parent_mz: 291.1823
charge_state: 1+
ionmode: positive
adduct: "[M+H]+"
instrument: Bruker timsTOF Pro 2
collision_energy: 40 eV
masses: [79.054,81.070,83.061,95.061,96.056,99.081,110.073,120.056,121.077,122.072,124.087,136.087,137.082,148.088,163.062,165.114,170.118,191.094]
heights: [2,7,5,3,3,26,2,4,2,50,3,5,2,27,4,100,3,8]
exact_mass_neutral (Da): 290.1743. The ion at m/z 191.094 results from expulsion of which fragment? C6H12O. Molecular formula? C15H22N4O2. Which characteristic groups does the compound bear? amide, aniline nitrogen, piperazine. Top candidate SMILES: c1ccnnc1N1CCN(C(=O)C2CCCOC2C)CC1.
